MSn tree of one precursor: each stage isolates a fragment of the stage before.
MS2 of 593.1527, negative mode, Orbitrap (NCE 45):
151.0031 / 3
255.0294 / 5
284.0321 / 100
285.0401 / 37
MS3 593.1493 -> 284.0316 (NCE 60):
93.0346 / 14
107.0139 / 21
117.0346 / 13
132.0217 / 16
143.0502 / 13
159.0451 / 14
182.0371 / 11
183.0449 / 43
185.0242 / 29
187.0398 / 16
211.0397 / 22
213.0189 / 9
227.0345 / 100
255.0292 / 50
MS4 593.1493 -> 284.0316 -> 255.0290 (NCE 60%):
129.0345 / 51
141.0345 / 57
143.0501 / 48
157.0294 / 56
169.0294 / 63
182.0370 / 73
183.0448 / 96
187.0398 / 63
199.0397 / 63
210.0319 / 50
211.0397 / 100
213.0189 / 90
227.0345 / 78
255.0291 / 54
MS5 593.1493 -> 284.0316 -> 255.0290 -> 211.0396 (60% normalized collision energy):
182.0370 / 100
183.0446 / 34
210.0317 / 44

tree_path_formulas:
C27H29O15- -(C12H21O9)-> C15H8O6- -(CHO)-> C14H7O5- -(CO2)-> C13H7O3-
adduct: [M-H]-
formula: C27H30O15
class: Flavonoids / Flavonoid glycosides
np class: Shikimates and Phenylpropanoids > Flavonoids
name: Kaempferol 3-robinobioside
smiles: CC1OC(OCC2OC(Oc3c(-c4ccc(O)cc4)oc4cc(O)cc(O)c4c3=O)C(O)C(O)C2O)C(O)C(O)C1O
reported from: Ginkgo biloba, Camellia sinensis, Prunus avium and 135 more
